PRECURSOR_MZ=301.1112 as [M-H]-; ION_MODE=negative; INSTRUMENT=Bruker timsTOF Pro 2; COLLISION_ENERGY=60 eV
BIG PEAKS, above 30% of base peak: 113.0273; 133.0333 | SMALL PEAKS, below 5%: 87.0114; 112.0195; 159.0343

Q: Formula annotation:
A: C15H15FN4O2
Q: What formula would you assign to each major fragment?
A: 133.0333 C8H4FN-
Q: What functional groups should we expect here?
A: amide; methoxy; benzene ring; indole; pyrazole; aryl fluoride
Q: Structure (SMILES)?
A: COc1c(NC(=O)c2cc3c(F)cccc3[nH]2)c(C)nn1C
